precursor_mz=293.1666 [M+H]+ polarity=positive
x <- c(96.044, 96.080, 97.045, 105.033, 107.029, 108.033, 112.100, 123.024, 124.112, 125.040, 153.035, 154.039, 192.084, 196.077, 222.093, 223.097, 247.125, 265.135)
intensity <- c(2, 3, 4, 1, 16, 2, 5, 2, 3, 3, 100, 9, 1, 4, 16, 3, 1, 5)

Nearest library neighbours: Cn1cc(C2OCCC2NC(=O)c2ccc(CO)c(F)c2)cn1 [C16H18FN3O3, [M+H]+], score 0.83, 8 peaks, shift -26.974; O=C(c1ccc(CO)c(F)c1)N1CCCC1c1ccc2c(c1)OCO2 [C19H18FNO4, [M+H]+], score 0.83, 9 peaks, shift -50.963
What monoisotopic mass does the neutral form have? 292.1587
Deduce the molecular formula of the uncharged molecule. C16H21FN2O2
Structure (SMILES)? O=C(c1ccc(CO)c(F)c1)N1CCC(N2CCCC2)C1
Instrument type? Bruker timsTOF Pro 2
Energy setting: 40 eV
Collision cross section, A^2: 169.5
